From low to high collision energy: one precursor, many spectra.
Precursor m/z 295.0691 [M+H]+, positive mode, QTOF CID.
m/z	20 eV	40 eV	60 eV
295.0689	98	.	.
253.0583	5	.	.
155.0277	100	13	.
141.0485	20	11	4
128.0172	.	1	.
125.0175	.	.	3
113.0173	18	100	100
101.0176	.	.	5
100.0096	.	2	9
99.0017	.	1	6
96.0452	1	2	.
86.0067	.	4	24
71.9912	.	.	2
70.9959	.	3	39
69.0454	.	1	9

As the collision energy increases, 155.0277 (C6H7N2OS+) gives way to 113.0173 (C4H5N2S+) as the dominant ion.
FRAGMENTS: 155.0277 C6H7N2OS+, 141.0485 C6H9N2S+, 113.0173 C4H5N2S+, 86.0067 C3H4NS+
FORMULA: C12H14N4OS2
SMILES: CC(=O)Nc1nc(CSc2nccn2C2CC2)cs1
